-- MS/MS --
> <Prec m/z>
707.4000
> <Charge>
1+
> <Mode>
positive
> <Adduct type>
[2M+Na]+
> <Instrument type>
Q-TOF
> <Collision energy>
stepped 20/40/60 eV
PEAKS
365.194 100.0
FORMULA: C19H26N4O2
